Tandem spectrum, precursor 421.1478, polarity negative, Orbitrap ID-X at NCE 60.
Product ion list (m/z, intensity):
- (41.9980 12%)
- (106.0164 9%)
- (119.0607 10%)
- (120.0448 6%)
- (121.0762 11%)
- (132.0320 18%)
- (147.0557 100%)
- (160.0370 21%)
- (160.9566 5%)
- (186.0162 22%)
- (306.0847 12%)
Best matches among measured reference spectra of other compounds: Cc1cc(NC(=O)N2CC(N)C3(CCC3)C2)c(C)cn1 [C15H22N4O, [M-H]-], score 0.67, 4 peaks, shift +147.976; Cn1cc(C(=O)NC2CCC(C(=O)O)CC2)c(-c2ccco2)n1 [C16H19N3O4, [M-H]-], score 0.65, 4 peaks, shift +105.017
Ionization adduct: [M-H]-
Candidate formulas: C24H24FN2O2P (-2.1 ppm), C18H29ClFN2O4P (+3.1 ppm), C20H21F3N4O3 (-3.6 ppm), C15H28Cl2N8S (+3.8 ppm), C11H23F4N8O3P (-3.8 ppm); 95 CHNOPSFCl formulas within 5 ppm
Which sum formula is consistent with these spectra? C20H21F3N4O3
What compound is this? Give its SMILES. O=C(Cn1nc(C(=O)N2CCOCC2)cc1C1CC1)Nc1cccc(C(F)(F)F)c1
